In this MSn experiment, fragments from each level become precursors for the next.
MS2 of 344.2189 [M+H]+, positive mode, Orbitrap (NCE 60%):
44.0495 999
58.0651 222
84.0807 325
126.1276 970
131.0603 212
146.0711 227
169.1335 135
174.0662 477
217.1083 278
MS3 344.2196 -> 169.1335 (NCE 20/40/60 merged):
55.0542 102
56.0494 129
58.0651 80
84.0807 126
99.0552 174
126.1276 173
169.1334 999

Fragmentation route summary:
C17H26N7O+ -(C8H9N5)-> C9H17N2O+
formula	C17H25N7O
smiles	C1CC(C)CCN1CCNC(=O)Nc1cccc(-n2nnnc2C)c1
